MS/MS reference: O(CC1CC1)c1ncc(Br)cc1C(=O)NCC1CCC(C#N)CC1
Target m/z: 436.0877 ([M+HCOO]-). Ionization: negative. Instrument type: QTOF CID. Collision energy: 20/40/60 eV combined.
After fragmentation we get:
78.9178:27.2 <Br->
171.9401:42.3 <C5H3BrNO->
225.9885:5.9 <C9H9BrNO->
390.0819:100.0 <C18H21BrN3O2->
Collision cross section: 209.5
